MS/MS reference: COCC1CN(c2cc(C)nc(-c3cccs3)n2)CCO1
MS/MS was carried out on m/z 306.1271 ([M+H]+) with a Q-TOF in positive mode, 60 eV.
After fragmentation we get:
83.0604 [0.114]; 110.0063 [1.000]; 134.0064 [0.299]; 175.0331 [0.936]; 177.0473 [0.116]; 191.0628 [0.110]; 203.0644 [0.098]; 204.0597 [0.987]; 216.0594 [0.097]; 218.0744 [0.187]
230.0749 [0.136]; 232.0902 [0.097]
CCS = 172.5
